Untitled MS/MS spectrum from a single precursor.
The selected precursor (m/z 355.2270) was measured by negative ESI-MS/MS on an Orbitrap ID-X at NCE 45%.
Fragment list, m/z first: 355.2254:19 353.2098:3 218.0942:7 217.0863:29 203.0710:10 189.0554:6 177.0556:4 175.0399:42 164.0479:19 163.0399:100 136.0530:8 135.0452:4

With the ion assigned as [M-H]-, the free molecule has mass 355.2270 + 1.0073 = 356.2343.
Got 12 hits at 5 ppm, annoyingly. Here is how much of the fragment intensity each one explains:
C21H34F2S -1.8 ppm, 95%
C23H32O3 -2.4 ppm, 100%
C16H32N6OS -4.4 ppm, 99%
Note: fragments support C23H32O3 best. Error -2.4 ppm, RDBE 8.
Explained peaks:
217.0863 C13H13O3-, loss of C10H18
203.0710 C12H11O3-, loss of C11H20
164.0479 C9H8O3-, loss of C14H23
163.0399 C9H7O3-, loss of C14H24
136.0530 C8H8O2-, loss of C15H23O
Bond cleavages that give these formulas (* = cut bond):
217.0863 *CC(C)=CCc1c(O)cc(C)c(C=O)c1O
203.0710 *C(C)=CCc1c(O)cc(C)c(C=O)c1O
164.0479 *Cc1c(O)cc(C)c(C=O)c1O
163.0399 *Cc1c(O)cc(C)c(C=O)c1O
The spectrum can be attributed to Ilicicolin B, C23H32O3, CC(C)=CCCC(C)=CCCC(C)=CCc1c(O)cc(C)c(C=O)c1O.
What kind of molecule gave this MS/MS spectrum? Lipids and lipid-like molecules > Prenol lipids > Sesquiterpenoids
